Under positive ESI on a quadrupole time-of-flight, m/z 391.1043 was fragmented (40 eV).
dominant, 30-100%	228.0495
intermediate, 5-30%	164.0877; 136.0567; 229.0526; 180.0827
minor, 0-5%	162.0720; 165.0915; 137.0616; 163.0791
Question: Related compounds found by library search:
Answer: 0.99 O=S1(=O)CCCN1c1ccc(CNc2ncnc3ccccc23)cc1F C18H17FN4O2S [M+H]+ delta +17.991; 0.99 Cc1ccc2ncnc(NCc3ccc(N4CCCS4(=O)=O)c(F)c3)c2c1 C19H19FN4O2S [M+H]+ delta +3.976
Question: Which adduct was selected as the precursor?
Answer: [M+H]+
Question: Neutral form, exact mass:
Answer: 390.0962
Question: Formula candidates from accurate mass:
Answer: C18H16F2N4O2S (+2.1 ppm), C11H20ClFN4O8 (+4.2 ppm), C12H17Cl2FN10 (-7.3 ppm), C17H21Cl2F5 (+7.6 ppm); 175 CHNOPSFCl formulas within 10 ppm
Question: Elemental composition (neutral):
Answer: C18H16F2N4O2S
Question: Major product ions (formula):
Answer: 228.0495 C10H11FNO2S+
Question: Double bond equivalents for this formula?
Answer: 12
Question: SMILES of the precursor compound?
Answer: O=S1(=O)CCCN1c1ccc(CNc2ncnc3ccc(F)cc23)cc1F
